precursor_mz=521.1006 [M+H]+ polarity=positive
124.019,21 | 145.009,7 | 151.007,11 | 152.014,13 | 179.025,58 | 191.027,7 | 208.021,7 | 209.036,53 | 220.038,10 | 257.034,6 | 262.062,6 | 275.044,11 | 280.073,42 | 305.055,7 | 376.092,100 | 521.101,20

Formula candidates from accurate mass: C21H18ClF5N4O4 (-0.7 ppm), C24H17ClF4N4O3 (+1.5 ppm), C19H20N8O6S2 (-2.7 ppm), C23H25F4O3PS2 (+2.8 ppm), C15H26Cl2N6O8S (+4.5 ppm); 330 CHNOPSFCl formulas within 5 ppm
Which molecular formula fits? C21H18ClF5N4O4
What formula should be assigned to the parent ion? C21H19ClF5N4O4+
Which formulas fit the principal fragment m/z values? 376.092 C15H14F4N3O4+; 262.062 C12H9FN3O3+; 220.038 C9H6F4NO+
What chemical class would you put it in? Benzene and substituted derivatives / Anilides
Resolved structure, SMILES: CCn1c(CO)nn(-c2cc(OC(C)C(F)(F)F)c(C(=O)Nc3c(F)cccc3Cl)cc2F)c1=O
Which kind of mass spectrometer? Orbitrap ID-X
Energy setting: NCE 20/30/60 merged
